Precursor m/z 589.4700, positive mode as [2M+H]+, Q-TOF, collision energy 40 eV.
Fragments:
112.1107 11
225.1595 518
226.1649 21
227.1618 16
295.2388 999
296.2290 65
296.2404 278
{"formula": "C17H30N2O2", "smiles": "C1CCC(CC(=O)N2CC(N3CCCC3)CC2C(C)C)O1"}
